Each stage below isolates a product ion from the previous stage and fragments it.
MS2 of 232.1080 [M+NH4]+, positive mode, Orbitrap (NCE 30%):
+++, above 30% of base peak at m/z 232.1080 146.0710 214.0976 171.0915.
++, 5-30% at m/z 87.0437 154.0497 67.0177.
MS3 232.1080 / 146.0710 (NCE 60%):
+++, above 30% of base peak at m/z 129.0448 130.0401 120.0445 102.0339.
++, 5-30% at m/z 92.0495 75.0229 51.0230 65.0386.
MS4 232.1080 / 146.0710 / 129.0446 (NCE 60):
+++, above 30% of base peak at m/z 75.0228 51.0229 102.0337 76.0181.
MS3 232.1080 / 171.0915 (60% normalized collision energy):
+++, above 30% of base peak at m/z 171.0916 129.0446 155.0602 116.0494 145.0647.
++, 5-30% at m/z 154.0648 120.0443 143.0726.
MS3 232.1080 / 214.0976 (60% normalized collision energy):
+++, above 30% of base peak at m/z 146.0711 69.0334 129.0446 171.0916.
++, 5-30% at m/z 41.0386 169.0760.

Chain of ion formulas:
C12H14N3O2+, minus CH3NO2 gives C11H11N2+
C12H14N3O2+, minus H2O gives C12H12N3O+
Q: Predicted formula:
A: C12H10N2O2
Q: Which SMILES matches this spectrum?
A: O=C(O)c1ccc(Nc2cccnc2)cc1
